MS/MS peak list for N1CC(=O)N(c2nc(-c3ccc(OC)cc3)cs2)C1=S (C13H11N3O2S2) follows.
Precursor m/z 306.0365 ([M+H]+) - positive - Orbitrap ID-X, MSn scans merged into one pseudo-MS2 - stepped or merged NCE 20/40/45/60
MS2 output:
intermediate	121.011; 121.065; 122.018; 149.005; 150.013; 164.029; 189.035; 205.043 [C10H9N2OS+]; 217.031; 219.059 [C11H11N2OS+]
dominant	232.054 [C11H10N3OS+]; 306.036 [C13H12N3O2S2+]
